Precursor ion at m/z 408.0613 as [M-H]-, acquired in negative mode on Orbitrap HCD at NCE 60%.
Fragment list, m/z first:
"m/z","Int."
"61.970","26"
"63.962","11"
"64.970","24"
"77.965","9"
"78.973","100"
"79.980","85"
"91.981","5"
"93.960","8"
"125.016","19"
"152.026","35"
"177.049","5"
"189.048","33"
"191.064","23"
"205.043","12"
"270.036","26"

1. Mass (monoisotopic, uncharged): 409.0685
2. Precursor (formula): C18H19ClN3O2S2-
3. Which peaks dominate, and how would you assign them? 79.980 H2NO2S-, 64.970 HO2S-, 61.970 NOS-
4. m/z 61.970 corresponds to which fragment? NOS-
5. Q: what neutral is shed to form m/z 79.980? C18H17ClN2S
6. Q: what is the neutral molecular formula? C18H20ClN3O2S2
7. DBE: 10
8. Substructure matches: sulfonamide, benzene ring, thiophene, pyrazole, aryl chloride
9. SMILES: Cc1cc(-c2c(C)sc(C)c2S(=O)(=O)NCCc2ccc(Cl)cc2)n[nH]1
10. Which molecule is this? N-[2-(4-CHLOROPHENYL)ETHYL]-2,5-DIMETHYL-4-(3-METHYL-1H-PYRAZOL-5-YL)THIOPHENE-3-SULFONAMIDE
